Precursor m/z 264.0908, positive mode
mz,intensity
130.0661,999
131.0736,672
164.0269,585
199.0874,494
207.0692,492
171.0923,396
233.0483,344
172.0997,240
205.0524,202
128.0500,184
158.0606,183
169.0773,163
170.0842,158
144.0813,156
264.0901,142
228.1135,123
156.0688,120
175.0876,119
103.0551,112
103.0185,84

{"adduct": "[M+H]+", "formula": "C13H14ClN3O", "precursor_ion": "C13H15ClN3O+", "neutral_losses": "CH5N (methylamine) to 233.0483", "smiles": "CNC(=O)c1ccc(-n2nc(C)c(Cl)c2C)cc1", "instrument": "Bruker timsTOF Pro 2", "collision_energy": "40 eV", "ccs": "164.2"}
